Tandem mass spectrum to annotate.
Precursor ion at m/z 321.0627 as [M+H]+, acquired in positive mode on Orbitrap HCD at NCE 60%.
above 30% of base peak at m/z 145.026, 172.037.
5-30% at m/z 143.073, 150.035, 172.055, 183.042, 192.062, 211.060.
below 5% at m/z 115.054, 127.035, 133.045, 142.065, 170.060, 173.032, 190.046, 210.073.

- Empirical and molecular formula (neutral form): C11H11F3N4O2S
- SMILES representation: NS(=O)(=O)CCc1cn(-c2ccccc2C(F)(F)F)nn1
